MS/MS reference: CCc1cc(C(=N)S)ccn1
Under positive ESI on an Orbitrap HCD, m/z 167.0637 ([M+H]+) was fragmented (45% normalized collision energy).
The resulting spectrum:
Intense (30-100%): 107.0726 [C7H9N+],140.0527
Moderate (5-30%): 125.0291,133.0758 [C8H9N2+],134.0837 [C8H10N2+],167.0638 [C8H11N2S+]
Faint (0-5%): 62.0181,93.0570 [C6H7N+],106.0649 [C7H8N+],118.0523 [C7H6N2+]
